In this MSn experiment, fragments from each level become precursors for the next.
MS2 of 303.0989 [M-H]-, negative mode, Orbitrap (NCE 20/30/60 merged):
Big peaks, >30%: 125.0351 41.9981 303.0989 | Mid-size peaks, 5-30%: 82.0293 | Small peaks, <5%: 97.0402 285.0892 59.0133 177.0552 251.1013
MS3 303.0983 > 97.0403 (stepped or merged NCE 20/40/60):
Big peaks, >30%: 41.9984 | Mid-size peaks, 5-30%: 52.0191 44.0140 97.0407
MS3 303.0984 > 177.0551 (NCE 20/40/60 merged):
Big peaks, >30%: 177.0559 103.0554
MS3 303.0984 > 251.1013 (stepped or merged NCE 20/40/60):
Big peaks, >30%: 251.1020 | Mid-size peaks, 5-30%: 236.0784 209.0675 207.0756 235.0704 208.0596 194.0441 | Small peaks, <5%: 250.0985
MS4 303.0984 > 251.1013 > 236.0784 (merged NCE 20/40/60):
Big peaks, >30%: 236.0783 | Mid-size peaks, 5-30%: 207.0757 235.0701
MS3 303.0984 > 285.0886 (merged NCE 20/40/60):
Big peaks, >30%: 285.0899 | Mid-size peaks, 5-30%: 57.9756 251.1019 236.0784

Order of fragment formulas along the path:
C15H15N2O5- -(C11H10O4)-> C4H5N2O-
C15H15N2O5- -(C5H6N2O2)-> C10H9O3-
C15H15N2O5- -(H2O)-> C15H13N2O4-
- Identify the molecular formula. C15H16N2O5
- Output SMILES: n1coc(C)c1C(=O)NC(CC(=O)O)c1cccc(OC)c1
